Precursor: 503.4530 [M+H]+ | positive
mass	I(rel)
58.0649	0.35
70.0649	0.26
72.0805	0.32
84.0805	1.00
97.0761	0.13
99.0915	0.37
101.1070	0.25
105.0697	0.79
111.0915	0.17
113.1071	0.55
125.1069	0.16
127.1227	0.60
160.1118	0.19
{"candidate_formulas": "C27H58N4O4 (-0.2 ppm), C28H59FN4S (+2.5 ppm), C28H54N8 (-2.8 ppm), C30H57F3N2 (-3.3 ppm)", "formula": "C28H54N8", "class": "Phenylmethylamines", "smiles": "c1cc(CN2CCCNCCNCCCNCC2)ccc1CN1CCCNCCNCCCNCC1", "name": "Plerixafor", "instrument": "Orbitrap ID-X", "collision_energy": "60% (normalized)"}
